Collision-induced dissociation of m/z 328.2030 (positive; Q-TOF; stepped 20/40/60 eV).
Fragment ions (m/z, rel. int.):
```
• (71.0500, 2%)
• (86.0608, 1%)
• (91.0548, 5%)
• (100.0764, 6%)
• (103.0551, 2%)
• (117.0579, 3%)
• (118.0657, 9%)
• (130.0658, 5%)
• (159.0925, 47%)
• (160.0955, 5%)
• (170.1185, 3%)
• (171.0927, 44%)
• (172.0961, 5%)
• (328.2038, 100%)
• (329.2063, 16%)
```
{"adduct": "[M+H]+", "neutral_mass": "327.1947", "precursor_ion": "C19H26N3O2+", "fragments": "171.0927 C11H11N2+; 159.0925 C10H11N2+; 118.0657 C8H8N+; 100.0764 C5H10NO+; 91.0548 C7H7+", "diagnostic_ions": "100.0764 = methylene-morpholinium", "formula": "C19H25N3O2", "rdbe": "9", "groups": "tertiary amine, benzene ring, morpholine, imidazole", "smiles": "Cc1ncc(CN2CCOC(C3CCCO3)C2)n1-c1ccccc1"}
